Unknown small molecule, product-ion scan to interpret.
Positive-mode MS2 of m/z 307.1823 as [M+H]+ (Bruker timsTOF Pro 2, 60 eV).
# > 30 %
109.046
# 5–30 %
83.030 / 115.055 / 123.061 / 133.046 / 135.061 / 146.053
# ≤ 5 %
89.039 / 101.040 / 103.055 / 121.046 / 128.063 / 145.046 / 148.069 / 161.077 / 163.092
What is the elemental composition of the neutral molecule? C17H23FN2O2. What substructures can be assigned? urea, benzene ring, pyrrolidine, aryl fluoride. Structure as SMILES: O=C(NCC1CCCO1)N1CCC(Cc2ccc(F)cc2)C1.
